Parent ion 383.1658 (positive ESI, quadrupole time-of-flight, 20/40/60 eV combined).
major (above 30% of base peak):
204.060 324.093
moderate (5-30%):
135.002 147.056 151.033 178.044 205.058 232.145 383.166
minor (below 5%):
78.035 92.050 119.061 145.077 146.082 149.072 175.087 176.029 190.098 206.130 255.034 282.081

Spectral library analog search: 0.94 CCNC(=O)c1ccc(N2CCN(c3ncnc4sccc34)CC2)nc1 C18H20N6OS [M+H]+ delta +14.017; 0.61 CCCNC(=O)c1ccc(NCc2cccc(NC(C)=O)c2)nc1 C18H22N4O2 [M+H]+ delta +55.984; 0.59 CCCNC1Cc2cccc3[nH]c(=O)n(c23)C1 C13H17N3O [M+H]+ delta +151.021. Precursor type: [M+H]+. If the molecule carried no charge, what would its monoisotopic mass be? 382.1576. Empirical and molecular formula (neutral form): C19H22N6OS. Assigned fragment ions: 324.093 C16H14N5OS+; 232.145 C13H18N3O+; 204.060 C10H10N3S+; 178.044 C8H8N3S+; 147.056 C8H7N2O+. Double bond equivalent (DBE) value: 12. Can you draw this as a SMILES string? c1nc(N2CCN(c3ncnc4sccc34)CC2)ccc1C(=O)NCCC. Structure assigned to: N-propyl-6-(4-{thieno[2,3-d]pyrimidin-4-yl}piperazin-1-yl)pyridine-3-carboxamide.
